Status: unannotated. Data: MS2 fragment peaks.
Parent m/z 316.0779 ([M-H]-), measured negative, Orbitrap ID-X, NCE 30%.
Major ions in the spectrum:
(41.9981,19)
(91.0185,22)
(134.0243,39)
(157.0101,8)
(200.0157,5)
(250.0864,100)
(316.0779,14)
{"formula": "C17H13F2NO3", "smiles": "O=C(NC1Cc2ccccc2C1)c1ccc2c(c1)OC(F)(F)O2"}
